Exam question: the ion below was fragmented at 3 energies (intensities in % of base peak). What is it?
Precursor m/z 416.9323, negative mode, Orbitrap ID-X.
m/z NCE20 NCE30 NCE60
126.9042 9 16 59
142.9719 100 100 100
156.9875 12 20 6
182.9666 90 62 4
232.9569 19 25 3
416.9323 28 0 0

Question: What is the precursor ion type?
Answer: [M-H]-
Question: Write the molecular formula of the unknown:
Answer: C14H12ClIN2OS
Question: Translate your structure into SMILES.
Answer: Cc1cc(I)cnc1NC(=O)CSc1ccc(Cl)cc1
Question: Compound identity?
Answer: 2-[(4-chlorophenyl)sulfanyl]-N-(5-iodo-3-methyl-2-pyridinyl)acetamide
